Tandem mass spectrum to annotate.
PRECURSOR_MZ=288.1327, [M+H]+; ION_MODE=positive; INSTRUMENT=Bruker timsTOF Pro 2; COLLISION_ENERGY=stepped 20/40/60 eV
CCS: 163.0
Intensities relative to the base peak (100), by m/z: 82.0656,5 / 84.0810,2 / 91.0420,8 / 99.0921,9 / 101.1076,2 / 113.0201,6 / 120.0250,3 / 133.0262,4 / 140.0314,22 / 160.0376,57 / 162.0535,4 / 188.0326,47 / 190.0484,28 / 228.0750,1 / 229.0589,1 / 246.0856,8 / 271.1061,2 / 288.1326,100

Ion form [M+H]+; neutral M computed as 288.1327 - 1.0073 = 287.1254.
Of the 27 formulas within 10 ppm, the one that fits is C13H16F3N3O (+3.1 ppm, RDBE 6).
Peak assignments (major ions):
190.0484 C8H7F3NO+, loss of C5H10N2
188.0326 C8H5F3NO+, loss of C5H12N2
160.0376 C7H5F3N+, loss of C6H12N2O
99.0921 C5H11N2+, loss of C8H6F3NO
91.0420 C6H5N+, loss of C7H12F3N2O
This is 5-methyl-1-[2-methyl-5-(trifluoromethyl)pyridine-3-carbonyl]pyrrolidin-3-amine (C13H16F3N3O): Cc1ncc(C(F)(F)F)cc1C(=O)N1CC(N)CC1C
